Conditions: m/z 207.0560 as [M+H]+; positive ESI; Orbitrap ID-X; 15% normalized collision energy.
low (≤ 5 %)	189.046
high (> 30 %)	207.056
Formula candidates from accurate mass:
C7H11ClF4 (+0.9 ppm), C5H8ClFN6 (+2.1 ppm), C10H7FN2O2 (-2.1 ppm), C11H11O2P (-4.6 ppm); 5 CHNOPSFCl formulas within 5 ppm
So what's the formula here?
C10H7FN2O2
Substructure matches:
carboxylic acid, benzene ring, pyrazole, aryl fluoride
What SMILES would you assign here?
O=C(O)c1cc(-c2ccccc2F)n[nH]1
